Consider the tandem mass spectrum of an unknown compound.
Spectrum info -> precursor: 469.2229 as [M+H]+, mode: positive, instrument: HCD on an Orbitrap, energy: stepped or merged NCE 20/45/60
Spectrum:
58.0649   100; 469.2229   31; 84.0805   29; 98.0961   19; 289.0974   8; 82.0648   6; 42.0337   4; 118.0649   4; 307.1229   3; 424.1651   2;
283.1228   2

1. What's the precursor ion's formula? C28H29N4O3+
2. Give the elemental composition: C28H28N4O3
3. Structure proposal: CN(C)CC1CCn2cc(c3ccccc32)C2=C(C(=O)NC2=O)c2cn(c3ccccc23)CCO1
4. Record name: Ruboxistaurin
